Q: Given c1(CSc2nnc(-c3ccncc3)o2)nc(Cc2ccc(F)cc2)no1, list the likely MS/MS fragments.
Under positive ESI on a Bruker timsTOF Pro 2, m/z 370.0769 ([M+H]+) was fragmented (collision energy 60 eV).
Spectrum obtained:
66.034[6]
78.034[15] C5H4N+
79.042[100]
83.029[11]
91.042[21]
93.045[26]
105.045[30]
107.036[5]
109.045[80] C7H6F+
121.040[60]
123.014[47]
148.050[5] C7H6N3O+
CCS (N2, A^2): 177.0
